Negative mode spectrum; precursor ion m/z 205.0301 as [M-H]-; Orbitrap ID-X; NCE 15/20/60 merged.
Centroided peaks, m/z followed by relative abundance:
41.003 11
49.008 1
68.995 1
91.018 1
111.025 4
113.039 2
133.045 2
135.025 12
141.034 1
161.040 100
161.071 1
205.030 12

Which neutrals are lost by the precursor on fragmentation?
CO2 (carbon dioxide) to 161.040
Determine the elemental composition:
C11H7FO3
Molecular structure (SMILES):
O=C(O)c1cc(F)ccc1-c1ccoc1
